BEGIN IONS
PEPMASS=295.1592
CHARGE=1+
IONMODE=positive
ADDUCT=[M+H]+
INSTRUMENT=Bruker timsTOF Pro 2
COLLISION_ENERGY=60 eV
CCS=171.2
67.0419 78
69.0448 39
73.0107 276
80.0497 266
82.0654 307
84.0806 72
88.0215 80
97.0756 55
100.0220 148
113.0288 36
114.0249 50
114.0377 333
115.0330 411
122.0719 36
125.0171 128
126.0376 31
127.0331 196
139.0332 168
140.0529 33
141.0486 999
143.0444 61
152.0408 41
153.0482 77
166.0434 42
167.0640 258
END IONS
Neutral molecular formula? C14H22N4OS
Putative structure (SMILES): C1CN(c2nc(C)cs2)CCN1CC(=O)N1CCCC1
